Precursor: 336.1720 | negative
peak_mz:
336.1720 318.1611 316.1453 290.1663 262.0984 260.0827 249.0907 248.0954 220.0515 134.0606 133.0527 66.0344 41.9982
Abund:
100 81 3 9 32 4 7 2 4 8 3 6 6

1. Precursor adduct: [M-H]-
2. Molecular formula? C20H23N3O2
3. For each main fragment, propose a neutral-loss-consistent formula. 318.1611 C20H20N3O-; 290.1663 C19H20N3-; 262.0984 C16H12N3O-
4. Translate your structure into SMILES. O=C(c1ccc(C2CC2)[nH]c1=O)N1CCCCCC1c1ccncc1
5. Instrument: Orbitrap ID-X, MSn scans merged into one pseudo-MS2
6. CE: stepped or merged NCE 20/30/40/60
